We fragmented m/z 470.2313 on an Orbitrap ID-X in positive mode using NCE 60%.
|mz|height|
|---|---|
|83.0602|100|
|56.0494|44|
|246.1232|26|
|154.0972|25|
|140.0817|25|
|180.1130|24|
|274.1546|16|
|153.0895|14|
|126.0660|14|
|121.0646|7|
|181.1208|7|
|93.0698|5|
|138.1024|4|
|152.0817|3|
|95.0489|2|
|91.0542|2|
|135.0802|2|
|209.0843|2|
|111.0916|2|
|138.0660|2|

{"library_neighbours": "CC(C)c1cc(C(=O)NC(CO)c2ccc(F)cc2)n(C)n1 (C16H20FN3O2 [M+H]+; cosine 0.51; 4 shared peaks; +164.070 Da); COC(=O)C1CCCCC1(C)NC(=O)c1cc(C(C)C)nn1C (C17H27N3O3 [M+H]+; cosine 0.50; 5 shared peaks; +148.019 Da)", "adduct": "[M+H]+", "candidate_formulas": "C20H33Cl2N9 (+0.9 ppm), C25H32ClN5O2 (-0.9 ppm), C23H36NO7P (+2.3 ppm); 80 CHNOPSFCl formulas within 5 ppm", "formula": "C25H32ClN5O2", "precursor_ion": "C25H33ClN5O2+", "fragments": "274.1546 C15H20N3O2+; 246.1232 C13H16N3O2+; 180.1130 C9H14N3O+; 154.0972 C7H12N3O+; 140.0817 C6H10N3O+; 126.0660 C5H8N3O+; 83.0602 C4H7N2+; 56.0494 C3H6N+", "smiles": "CCc1nn(CCCN2CCN(c3cccc(Cl)c3)CC2)c(=O)n1CCOc1ccccc1", "name": "nefazodone"}
